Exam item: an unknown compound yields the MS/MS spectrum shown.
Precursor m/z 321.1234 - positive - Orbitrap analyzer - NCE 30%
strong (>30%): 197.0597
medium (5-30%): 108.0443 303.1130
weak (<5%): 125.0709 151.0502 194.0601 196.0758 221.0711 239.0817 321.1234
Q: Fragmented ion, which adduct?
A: [M+H]+
Q: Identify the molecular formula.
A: C19H16N2O3
Q: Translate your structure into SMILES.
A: c1ccccc1Oc1ccccc1C(=O)NN=Cc1ccc(C)o1
